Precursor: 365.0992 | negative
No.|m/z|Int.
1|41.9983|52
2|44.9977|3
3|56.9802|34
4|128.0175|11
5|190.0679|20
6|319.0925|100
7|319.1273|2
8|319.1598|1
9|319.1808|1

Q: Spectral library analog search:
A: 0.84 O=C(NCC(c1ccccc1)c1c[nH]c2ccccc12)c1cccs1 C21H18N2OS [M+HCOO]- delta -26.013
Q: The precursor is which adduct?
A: [M+HCOO]-
Q: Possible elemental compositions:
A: C15H22ClFO2S (-1.0 ppm), C13H18F2N2O3S (+1.2 ppm), C12H17FN2O7 (-3.1 ppm), C18H15F3O2 (-4.4 ppm), C8H14ClFN10O (-4.6 ppm); 38 CHNOPSFCl formulas within 5 ppm
Q: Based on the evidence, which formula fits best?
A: C13H18F2N2O3S
Q: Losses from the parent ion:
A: CH2O2 (formic acid from the adduct) to 319.0925
Q: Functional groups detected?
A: amide; alcohol; methoxy; thiazole
Q: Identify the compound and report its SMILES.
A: C1CC(O)(CNC(=O)c2cnc(COC)s2)CCC1(F)F
Q: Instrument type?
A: Orbitrap ID-X, MSn scans merged into one pseudo-MS2
Q: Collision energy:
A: NCE 15/20/40/60 merged
